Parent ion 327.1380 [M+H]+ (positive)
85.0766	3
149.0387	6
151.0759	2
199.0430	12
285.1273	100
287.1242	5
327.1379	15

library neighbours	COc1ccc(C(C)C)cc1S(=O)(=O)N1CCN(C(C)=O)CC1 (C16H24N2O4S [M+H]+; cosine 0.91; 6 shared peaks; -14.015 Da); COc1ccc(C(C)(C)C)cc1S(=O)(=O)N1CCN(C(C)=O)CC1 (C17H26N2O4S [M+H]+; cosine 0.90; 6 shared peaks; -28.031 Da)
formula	C15H22N2O4S
fragments	285.1273 C13H21N2O3S+, 199.0430 C9H11O3S+
rdbe	6
smiles	CCc1ccc(OC)c(S(=O)(=O)N2CCN(C(C)=O)CC2)c1
instrument	Bruker timsTOF Pro 2
collision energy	20 eV
ccs	175.7
